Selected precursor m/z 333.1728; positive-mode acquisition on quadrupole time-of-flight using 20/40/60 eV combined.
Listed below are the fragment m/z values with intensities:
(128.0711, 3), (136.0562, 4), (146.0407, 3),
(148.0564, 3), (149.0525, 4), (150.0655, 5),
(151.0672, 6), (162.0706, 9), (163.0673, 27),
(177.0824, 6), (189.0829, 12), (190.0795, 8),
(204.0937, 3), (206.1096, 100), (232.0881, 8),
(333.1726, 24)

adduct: [M+H]+
formula: C17H21FN4O2
smiles: N#Cc1c(F)cccc1N1CCN(C(=O)NCC2CCCO2)CC1
name: 4-(2-cyano-3-fluorophenyl)-N-[(oxolan-2-yl)methyl]piperazine-1-carboxamide
